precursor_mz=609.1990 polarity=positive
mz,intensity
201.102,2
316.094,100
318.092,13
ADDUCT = [2M+Na]+
NEUTRAL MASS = 293.1043
FORMULA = C13H16ClN5O
SMILES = CCN(C(=O)c1cn(CCN)nn1)c1cccc(Cl)c1
NAME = 1-(2-aminoethyl)-N-(3-chlorophenyl)-N-ethyl-1H-1,2,3-triazole-4-carboxamide
INSTRUMENT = Bruker timsTOF Pro 2
COLLISION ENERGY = 40 eV
CCS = 251.1
